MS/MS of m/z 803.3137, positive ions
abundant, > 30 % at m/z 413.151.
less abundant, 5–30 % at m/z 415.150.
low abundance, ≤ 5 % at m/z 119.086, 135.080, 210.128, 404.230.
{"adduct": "[2M+Na]+", "formula": "C20H26N2O4S", "fragments": "135.080 C9H11O+", "smiles": "COc1ccc(C)cc1CC(=O)Nc1cc(S(=O)(=O)N(C)C)cc(C)c1C", "name": "N-[5-(dimethylsulfamoyl)-2,3-dimethylphenyl]-2-(2-methoxy-5-methylphenyl)acetamide", "instrument": "Bruker timsTOF Pro 2", "collision_energy": "60 eV", "ccs": "279.4"}
